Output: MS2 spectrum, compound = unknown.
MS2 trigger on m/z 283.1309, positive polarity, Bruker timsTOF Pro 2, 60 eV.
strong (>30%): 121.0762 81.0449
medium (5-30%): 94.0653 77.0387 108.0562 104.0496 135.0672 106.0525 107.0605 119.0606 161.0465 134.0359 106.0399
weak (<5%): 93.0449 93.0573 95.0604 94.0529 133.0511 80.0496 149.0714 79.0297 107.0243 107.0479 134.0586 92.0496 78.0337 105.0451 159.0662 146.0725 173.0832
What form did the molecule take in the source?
[M+H]+
Elemental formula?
C14H14N6O
Suggested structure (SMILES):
O=C(Nc1ccc2nncn2c1)C1CCn2cncc2C1
